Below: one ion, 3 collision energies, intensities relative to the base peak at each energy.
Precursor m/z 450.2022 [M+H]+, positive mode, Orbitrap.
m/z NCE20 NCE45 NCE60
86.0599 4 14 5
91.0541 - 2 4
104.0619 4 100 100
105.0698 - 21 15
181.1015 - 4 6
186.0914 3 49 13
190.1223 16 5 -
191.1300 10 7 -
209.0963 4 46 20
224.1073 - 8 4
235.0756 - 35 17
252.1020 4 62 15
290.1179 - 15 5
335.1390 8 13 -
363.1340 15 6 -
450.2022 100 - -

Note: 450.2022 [C25H28N3O5+] is the top peak at low CE, replaced by 104.0619 [C8H8+] once the energy is high.
Question: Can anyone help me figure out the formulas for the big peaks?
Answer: 363.1340 C21H19N2O4+, 335.1390 C20H19N2O3+, 290.1179 C19H16NO2+, 252.1020 C16H14NO2+, 235.0756 C16H11O2+, 209.0963 C15H13O+, 190.1223 C12H16NO+, 186.0914 C12H12NO+
Question: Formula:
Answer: C25H27N3O5
Question: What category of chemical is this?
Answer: Organoheterocyclic compounds > Isoindoles and derivatives
Question: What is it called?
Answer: Iberdomide
Question: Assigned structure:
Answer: C1COCCN1Cc1ccc(COc2cccc3c2CN(C2CCC(=O)NC2=O)C3=O)cc1
